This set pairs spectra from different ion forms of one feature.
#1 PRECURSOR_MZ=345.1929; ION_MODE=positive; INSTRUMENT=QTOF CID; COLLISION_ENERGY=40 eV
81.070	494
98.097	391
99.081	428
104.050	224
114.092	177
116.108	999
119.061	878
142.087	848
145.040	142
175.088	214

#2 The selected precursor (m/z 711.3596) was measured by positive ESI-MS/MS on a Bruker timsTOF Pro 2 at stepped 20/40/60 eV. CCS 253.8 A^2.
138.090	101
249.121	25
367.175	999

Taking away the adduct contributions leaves 344.1856 from 345.1929 as [M+H]+; 344.1852 from 711.3596 as [2M+Na]+.
Molecular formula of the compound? C18H24N4O3
Major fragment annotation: from the [2M+Na]+ precursor, 367.175 C18H24N4NaO3+; 138.090 C6H13NNaO+
SMILES: c1ccccc1-c1noc(C(C)CNC(=O)N2CCC(C)C2CO)n1
